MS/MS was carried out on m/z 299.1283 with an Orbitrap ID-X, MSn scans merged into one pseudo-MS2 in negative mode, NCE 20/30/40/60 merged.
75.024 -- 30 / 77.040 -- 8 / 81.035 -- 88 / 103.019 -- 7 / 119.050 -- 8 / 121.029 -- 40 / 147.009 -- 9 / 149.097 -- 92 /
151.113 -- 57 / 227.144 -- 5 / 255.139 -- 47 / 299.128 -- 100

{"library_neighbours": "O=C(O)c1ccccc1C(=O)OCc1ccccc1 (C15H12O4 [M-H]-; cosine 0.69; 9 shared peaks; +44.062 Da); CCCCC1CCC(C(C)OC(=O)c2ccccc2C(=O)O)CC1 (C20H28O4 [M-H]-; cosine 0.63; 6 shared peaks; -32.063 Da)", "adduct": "[M-H]-", "formula": "C18H20O4", "smiles": "O=C(O)c1ccccc1C(=O)OC1CC2CC1C1CCCC21"}
